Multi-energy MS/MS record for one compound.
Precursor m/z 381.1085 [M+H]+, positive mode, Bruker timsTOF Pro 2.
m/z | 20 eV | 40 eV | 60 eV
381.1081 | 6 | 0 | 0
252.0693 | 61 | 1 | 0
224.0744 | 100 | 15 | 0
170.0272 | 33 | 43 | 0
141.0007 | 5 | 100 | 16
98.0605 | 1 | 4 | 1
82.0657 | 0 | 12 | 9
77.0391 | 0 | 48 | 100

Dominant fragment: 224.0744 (C11H14NO2S+) at low energy, 77.0391 (C6H5+) at high energy.
{"formula": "C18H18F2N2O3S", "smiles": "O=C(Nc1ccc(F)c(F)c1)C1CCN(S(=O)(=O)c2ccccc2)CC1"}
